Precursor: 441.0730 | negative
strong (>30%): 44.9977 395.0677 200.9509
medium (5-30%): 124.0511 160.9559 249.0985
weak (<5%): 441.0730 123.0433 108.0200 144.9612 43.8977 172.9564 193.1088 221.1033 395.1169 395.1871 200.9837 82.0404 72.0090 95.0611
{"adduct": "[M+HCOO]-", "candidate_formulas": "C13H22Cl2F3N2O2P (0.0 ppm), C10H15Cl2FN10O2 (+1.9 ppm), C17H18Cl2N4O3 (-2.0 ppm); 114 CHNOPSFCl formulas within 5 ppm", "formula": "C17H18Cl2N4O3", "fragments": "395.0677 C17H17Cl2N4O3-; 200.9509 C8H3Cl2O2-; 124.0511 C5H6N3O-", "neutral_losses": "CH2O2 (formic acid from the adduct) to 395.0677", "rdbe": "10", "groups": "amide, benzene ring, pyrrolidine, pyrazole, aryl chloride", "smiles": "CC(=O)Nc1cnn(C2CCN(C(=O)COc3ccc(Cl)cc3Cl)C2)c1", "instrument": "Orbitrap ID-X, MSn scans merged into one pseudo-MS2", "collision_energy": "merged NCE 15/20/40/60"}
